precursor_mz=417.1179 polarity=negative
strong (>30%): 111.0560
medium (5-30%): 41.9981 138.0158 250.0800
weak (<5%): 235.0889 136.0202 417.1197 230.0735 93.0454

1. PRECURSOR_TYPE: [M-H]-
2. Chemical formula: C20H17F3N4O3
3. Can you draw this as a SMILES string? c1c(NC(=O)N2CCCC2c2nc(-c3ccc(F)cc3F)no2)ccc(OC)c1F
4. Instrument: Orbitrap ID-X
5. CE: NCE 20%
